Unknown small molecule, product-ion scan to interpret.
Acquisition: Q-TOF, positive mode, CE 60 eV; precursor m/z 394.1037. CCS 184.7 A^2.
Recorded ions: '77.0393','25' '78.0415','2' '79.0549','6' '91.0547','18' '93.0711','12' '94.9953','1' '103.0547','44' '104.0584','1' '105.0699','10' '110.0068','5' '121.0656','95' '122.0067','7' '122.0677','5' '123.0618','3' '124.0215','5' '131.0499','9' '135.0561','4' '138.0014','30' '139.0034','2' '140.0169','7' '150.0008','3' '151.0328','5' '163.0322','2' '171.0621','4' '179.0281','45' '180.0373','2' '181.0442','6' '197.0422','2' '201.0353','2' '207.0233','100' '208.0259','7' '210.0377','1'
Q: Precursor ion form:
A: [M+H]+
Q: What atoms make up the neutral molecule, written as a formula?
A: C18H17F2N3O3S
Q: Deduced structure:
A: Cc1c(C(=O)NCCc2ccc(OC(F)F)cc2)sc2ncn(C)c(=O)c12
Q: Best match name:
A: N-{2-[4-(difluoromethoxy)phenyl]ethyl}-3,5-dimethyl-4-oxo-3H,4H-thieno[2,3-d]pyrimidine-6-carboxamide
